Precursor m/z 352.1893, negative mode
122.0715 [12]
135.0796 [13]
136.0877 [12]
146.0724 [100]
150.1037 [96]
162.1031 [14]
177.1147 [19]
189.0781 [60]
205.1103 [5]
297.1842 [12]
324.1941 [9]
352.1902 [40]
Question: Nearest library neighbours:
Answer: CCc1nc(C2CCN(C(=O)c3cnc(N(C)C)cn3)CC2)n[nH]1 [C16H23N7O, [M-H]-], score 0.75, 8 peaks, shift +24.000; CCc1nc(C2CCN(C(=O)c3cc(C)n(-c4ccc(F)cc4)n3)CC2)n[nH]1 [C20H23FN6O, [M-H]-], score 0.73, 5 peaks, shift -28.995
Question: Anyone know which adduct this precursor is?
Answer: [M-H]-
Question: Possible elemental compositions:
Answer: C18H23N7O (+0.5 ppm), C18H31N3S2 (+1.8 ppm), C10H27N9O3S (+2.3 ppm), C14H31N3O5S (-5.3 ppm), C12H25F2N7O3 (-6.0 ppm); 37 CHNOPSFCl formulas within 10 ppm
Question: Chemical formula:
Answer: C18H23N7O
Question: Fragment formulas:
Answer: 189.0781 C9H9N4O-; 150.1037 C8H12N3-; 146.0724 C8H8N3-
Question: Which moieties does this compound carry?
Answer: amide, pyridine, piperidine, pyrazole
Question: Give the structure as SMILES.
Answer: CCc1nc(C2CCN(C(=O)c3cc(C)nc4c3cnn4C)CC2)n[nH]1
Question: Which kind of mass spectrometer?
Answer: Bruker timsTOF Pro 2
Question: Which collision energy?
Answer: 40 eV
Question: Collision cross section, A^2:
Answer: 197.5
